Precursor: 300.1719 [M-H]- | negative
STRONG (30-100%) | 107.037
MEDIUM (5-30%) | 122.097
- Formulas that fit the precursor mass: C8H25FN7O2P (+0.1 ppm), C17H23N3O2 (+0.5 ppm), C10H23N9S (-1.8 ppm), C14H24FN3O3 (-3.3 ppm), C12H24ClN7 (+3.3 ppm); 10 CHNOPSFCl formulas within 5 ppm
- So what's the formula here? C17H23N3O2
- Peak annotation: 122.097 C8H12N-
- Which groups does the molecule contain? methoxy; tertiary amine; urea; benzene ring; piperidine; alkyne
- 2D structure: COc1ccc(NC(=O)NCC#CCN2CCCCC2)cc1
- Instrument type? Orbitrap ID-X
- Which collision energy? 60% (normalized)
